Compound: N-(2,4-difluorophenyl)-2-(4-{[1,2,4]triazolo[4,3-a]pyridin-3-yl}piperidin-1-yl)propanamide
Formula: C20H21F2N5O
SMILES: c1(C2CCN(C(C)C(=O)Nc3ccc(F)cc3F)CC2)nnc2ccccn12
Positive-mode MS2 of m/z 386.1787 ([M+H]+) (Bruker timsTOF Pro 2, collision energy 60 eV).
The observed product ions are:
dominant (>30%) | 110.0972 [C7H12N+]
intermediate (5-30%) | 82.0659 [C5H8N+] / 93.0453 [C5H5N2+] / 108.0813 / 158.0722 / 160.0877 / 172.0878 / 186.1036
Collision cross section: 191.8
